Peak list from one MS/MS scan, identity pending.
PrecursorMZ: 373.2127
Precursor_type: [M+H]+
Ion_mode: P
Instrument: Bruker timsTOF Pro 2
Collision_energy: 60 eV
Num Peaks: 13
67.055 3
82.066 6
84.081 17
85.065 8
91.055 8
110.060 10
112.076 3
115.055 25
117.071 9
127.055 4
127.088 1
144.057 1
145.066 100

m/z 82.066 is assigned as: C5H8N+. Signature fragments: 84.081 = tetrahydropyridinium (piperidine type). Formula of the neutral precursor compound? C21H28N2O4. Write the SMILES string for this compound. Cc1oc2ccccc2c1CNC(=O)N1CCC(OCC2CCCO2)CC1. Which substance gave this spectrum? N-[(2-methyl-1-benzofuran-3-yl)methyl]-4-[(oxolan-2-yl)methoxy]piperidine-1-carboxamide.
